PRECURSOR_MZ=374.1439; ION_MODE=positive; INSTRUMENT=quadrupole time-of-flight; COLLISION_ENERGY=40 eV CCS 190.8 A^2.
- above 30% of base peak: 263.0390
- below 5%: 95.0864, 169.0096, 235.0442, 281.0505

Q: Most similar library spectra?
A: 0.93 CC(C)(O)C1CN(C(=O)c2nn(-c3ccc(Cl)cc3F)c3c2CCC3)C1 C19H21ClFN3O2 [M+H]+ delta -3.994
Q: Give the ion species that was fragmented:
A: [M+H]+
Q: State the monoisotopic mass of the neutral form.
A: 373.1357
Q: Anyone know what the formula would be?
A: C20H21ClFN3O
Q: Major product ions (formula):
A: 263.0390 C13H9ClFN2O+
Q: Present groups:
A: amide, benzene ring, pyrrolidine, pyrazole, aryl fluoride, aryl chloride
Q: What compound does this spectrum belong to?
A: 1-[1-(4-chloro-2-fluorophenyl)-1H,4H,5H,6H-cyclopenta[c]pyrazole-3-carbonyl]-2-cyclopropylpyrrolidine
Q: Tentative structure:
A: O=C(c1nn(-c2ccc(Cl)cc2F)c2c1CCC2)N1CCCC1C1CC1
